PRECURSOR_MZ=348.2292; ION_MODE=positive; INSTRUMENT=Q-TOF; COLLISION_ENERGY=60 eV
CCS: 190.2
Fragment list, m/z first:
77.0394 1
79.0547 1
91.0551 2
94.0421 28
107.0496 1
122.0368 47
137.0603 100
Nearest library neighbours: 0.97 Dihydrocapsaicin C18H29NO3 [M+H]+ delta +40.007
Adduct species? [M+H]+
Formula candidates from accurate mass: C19H29N3O3 (+3.0 ppm), C17H31F2N3S (+3.6 ppm), C19H32ClF2N (+8.0 ppm), C24H29NO (-8.6 ppm); 19 CHNOPSFCl formulas within 10 ppm
State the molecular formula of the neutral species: C19H29N3O3
Give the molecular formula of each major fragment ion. 137.0603 C8H9O2+
Detected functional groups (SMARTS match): phenol, methoxy, tertiary amine, urea, benzene ring, piperazine
Structure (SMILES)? COc1ccc(CN2CCN(C(=O)NC3CCCCC3)CC2)cc1O
